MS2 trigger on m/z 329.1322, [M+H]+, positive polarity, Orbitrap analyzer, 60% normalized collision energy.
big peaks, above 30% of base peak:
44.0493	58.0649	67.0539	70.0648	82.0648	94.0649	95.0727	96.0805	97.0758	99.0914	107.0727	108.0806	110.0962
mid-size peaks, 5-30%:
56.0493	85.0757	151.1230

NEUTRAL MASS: 328.1257
CANDIDATE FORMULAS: C15H21FN2O3S (-2.3 ppm), C16H22FO4P (+2.9 ppm), C13H15F3N6O (-3.1 ppm), C9H21ClN6O5 (-3.9 ppm); 29 CHNOPSFCl formulas within 5 ppm
FORMULA: C15H21FN2O3S
FRAGMENTS: 110.0962 C7H12N+, 97.0758 C5H9N2+, 96.0805 C6H10N+, 95.0727 C6H9N+, 44.0493 C2H6N+
SMILES: O=S(=O)(c1cccc(F)c1)N1CCN(CC(O)C2CC2)CC1
